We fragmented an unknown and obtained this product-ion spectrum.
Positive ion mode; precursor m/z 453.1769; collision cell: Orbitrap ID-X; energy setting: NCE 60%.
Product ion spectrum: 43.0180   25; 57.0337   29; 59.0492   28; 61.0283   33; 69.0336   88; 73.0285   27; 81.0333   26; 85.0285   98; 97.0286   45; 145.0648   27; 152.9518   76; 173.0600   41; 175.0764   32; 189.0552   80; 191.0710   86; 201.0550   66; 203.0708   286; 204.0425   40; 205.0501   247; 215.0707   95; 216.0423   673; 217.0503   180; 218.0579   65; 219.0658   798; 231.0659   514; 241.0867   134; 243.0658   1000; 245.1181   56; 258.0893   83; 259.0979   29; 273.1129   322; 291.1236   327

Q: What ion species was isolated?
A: [M+H]+
Q: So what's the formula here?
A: C22H28O10
Q: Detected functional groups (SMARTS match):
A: alcohol, methoxy, glycoside, benzene ring
Q: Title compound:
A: 5-O-Methylvisammioside
Q: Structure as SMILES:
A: CC(C)(OC1OC(CO)C(O)C(O)C1O)C1Cc2c(cc3oc(C)cc(=O)c3c2OC)O1
Q: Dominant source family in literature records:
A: Apiaceae
